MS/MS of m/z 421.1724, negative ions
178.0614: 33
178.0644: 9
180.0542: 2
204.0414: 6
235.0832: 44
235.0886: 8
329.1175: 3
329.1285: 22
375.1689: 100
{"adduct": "[M+HCOO]-", "neutral_mass": "376.1747", "formula": "C18H24N4O5", "precursor_ion": "C19H25N4O7-", "smiles": "CCOC(=O)C1CCCN(CC(=O)Nc2cc(C(N)=O)cc(C(N)=O)c2)C1", "instrument": "Bruker timsTOF Pro 2", "collision_energy": "20/40/60 eV combined", "ccs": "202.9"}
